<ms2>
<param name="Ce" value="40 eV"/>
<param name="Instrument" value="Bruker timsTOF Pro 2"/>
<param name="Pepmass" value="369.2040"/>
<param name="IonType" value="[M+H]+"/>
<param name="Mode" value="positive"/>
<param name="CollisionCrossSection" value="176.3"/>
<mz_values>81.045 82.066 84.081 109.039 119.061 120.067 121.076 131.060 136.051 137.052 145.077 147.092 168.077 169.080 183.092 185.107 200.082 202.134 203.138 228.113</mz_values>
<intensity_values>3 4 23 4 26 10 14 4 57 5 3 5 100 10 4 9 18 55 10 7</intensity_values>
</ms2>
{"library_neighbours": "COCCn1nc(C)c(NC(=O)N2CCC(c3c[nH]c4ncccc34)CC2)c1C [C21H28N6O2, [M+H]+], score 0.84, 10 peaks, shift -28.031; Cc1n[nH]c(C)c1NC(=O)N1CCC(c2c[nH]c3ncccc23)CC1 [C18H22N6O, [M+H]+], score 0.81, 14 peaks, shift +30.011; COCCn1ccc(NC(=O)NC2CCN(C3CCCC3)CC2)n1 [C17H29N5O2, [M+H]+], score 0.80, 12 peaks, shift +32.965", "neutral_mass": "368.1961", "formula": "C19H24N6O2", "smiles": "COCCn1cc(NC(=O)N2CCC(c3c[nH]c4ncccc34)CC2)cn1"}
